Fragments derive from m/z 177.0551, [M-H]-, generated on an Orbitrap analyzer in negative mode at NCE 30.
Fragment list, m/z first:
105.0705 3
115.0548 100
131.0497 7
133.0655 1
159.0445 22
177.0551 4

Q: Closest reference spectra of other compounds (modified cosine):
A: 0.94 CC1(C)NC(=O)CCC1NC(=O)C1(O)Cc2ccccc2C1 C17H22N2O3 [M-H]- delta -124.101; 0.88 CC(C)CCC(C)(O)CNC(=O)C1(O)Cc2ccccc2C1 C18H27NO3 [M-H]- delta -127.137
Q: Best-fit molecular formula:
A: C10H10O3
Q: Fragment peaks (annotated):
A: 159.0445 C10H7O2-; 131.0497 C9H7O-; 115.0548 C9H7-
Q: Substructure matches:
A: carboxylic acid, alcohol, benzene ring
Q: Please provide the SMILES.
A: OC1(C(=O)O)Cc2ccccc2C1
Q: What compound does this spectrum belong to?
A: 2-hydroxy-2,3-dihydro-1H-indene-2-carboxylic acid
